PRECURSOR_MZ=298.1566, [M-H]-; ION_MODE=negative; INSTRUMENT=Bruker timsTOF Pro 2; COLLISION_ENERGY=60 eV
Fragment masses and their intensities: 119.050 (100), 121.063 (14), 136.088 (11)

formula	C17H21N3O2
groups	amide, methoxy, benzene ring, pyrimidine
smiles	COc1cccc(C(C)C(=O)Nc2cnc(C(C)C)nc2)c1
name	2-(3-methoxyphenyl)-N-[2-(propan-2-yl)pyrimidin-5-yl]propanamide
